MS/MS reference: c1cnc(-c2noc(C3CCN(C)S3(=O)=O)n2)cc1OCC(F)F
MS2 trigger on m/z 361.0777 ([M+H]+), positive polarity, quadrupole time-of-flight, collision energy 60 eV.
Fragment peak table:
93.022:3 94.029:12 96.025:8 121.039:3 136.051:20 137.035:17 158.042:70 185.053:5 190.063:3 200.063:100 201.047:45 254.075:18
Ion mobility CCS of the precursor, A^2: 183.9
